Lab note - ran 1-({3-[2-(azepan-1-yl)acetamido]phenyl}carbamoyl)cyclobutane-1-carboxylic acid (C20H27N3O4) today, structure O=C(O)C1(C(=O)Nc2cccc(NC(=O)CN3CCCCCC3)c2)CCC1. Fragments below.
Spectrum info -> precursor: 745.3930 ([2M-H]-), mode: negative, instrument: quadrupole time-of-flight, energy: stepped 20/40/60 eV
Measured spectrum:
(189.1031 55) C11H13N2O-
(246.1616 999) C14H20N3O-
(328.2033 332) C19H26N3O2-
(372.1924 476) C20H26N3O4-
CCS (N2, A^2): 277.0
